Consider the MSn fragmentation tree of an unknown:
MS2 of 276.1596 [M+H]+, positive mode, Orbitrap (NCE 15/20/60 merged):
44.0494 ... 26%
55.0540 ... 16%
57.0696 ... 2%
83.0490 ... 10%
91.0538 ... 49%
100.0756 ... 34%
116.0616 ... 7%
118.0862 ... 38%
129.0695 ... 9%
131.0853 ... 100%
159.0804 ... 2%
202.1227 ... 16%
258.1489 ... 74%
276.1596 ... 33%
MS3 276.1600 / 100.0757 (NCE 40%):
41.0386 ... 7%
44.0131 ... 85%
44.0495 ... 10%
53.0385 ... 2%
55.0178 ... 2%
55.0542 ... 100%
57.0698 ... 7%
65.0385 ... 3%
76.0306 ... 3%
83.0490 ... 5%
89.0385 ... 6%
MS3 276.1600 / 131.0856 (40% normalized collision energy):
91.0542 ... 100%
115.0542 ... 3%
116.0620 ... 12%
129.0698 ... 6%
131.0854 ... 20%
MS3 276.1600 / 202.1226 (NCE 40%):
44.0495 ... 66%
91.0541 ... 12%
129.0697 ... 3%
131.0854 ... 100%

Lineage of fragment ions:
C16H22NO3+, minus C11H12O2 gives C5H10NO+
C16H22NO3+, minus C6H11NO3 gives C10H11+
C16H22NO3+, minus C3H6O2 gives C13H16NO+
{"formula": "C16H21NO3", "smiles": "O=C(O)C(C)C(C)NC(=O)C1CCc2ccccc2C1"}
